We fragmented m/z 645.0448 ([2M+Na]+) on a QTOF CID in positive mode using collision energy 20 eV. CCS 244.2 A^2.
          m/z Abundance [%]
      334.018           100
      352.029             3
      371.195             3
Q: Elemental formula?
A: C13H13NO4S2
